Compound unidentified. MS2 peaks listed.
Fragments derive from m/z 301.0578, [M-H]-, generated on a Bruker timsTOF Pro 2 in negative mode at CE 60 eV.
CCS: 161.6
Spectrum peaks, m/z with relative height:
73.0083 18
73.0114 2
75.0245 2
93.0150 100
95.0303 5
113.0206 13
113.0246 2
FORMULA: C11H12F2N4O2S
SMILES: CCn1cnnc1CNS(=O)(=O)c1c(F)cccc1F
